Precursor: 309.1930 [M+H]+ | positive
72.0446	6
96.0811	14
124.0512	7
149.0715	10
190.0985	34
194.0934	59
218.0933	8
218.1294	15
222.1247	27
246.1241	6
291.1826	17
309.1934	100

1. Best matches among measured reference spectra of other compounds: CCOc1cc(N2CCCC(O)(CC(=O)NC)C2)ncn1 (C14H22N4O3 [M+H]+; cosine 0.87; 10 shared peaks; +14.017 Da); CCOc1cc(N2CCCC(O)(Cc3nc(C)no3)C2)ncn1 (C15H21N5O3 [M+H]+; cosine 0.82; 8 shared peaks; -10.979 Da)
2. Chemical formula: C15H24N4O3
3. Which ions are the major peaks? 222.1247 C11H16N3O2+, 194.0934 C9H12N3O2+, 190.0985 C10H12N3O+
4. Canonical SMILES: CCOc1cc(N2CCCC(O)(CC(=O)N(C)C)C2)ncn1
5. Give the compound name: 2-[1-(6-ethoxypyrimidin-4-yl)-3-hydroxypiperidin-3-yl]-N,N-dimethylacetamide
6. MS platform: Bruker timsTOF Pro 2
7. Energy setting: stepped 20/40/60 eV
8. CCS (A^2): 169.7
